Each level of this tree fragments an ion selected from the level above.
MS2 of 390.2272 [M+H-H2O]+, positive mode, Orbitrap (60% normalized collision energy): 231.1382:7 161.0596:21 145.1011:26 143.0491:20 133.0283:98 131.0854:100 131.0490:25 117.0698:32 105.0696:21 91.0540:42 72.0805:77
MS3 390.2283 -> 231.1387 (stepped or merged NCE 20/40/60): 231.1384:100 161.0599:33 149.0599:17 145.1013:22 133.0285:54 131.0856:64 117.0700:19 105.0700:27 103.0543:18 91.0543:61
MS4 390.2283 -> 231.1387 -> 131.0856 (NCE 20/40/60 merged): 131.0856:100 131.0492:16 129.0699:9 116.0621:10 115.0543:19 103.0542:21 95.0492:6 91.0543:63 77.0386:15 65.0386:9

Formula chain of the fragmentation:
C22H32NO5+ -(C7H13NO3)-> C15H19O2+ -(C5H8O2)-> C10H11+
What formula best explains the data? C22H33NO6
Structure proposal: CC(=O)NC(C(=O)OC1CCC(C)(C)C2CC=C3C(=O)OCC3(O)C12C)C(C)C
Can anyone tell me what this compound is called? Berkedrimane B
Where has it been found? Penicillium solitum
